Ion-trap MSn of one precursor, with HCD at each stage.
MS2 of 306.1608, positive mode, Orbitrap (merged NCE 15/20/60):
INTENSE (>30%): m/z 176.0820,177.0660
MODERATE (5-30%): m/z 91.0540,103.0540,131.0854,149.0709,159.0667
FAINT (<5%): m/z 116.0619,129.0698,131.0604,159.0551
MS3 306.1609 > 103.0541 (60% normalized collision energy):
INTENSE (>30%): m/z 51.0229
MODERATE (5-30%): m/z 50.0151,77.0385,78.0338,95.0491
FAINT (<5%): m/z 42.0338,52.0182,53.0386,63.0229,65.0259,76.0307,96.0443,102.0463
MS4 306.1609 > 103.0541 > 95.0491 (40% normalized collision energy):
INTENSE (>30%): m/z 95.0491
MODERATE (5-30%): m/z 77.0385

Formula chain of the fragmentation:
C19H20N3O+ -(C11H13N3O)-> C8H7+
Adduct: [M+H]+
Formula: C19H19N3O
Smiles: Cc1nc2c(C(=O)NC3(c4ccccc4)CCC3)cccc2[nH]1
